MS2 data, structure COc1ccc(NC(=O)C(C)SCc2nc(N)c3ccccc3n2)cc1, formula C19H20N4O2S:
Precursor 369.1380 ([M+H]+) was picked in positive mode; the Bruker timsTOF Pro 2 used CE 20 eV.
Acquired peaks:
mid [5-30%]	246.070 218.075 160.087
high [>30%]	369.138 190.044
CCS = 188.0
